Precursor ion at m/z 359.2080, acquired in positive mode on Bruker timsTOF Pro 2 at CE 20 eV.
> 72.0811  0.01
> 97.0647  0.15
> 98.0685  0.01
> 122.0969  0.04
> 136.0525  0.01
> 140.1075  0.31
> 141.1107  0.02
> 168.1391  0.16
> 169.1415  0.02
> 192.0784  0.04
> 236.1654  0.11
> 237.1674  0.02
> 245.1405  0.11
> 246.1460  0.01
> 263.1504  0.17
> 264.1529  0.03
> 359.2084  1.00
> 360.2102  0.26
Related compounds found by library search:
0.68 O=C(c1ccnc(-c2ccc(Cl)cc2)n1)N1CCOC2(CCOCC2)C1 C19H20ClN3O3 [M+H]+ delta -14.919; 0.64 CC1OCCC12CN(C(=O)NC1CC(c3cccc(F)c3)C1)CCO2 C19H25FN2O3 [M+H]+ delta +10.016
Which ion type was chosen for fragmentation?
[M+H]+
Anyone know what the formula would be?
C19H26N4O3
Annotate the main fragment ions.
263.1504 C13H19N4O2+; 245.1405 C13H17N4O+; 236.1654 C14H22NO2+; 192.0784 C9H10N3O2+; 168.1391 C10H18NO+; 140.1075 C8H14NO+; 122.0969 C8H12N+; 97.0647 C6H9O+
Note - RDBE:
9
Annotated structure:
C1(C)(C)CN(C(=O)C2CC2(C)C)CC2(CN(C(=O)c3cnccn3)C2)O1
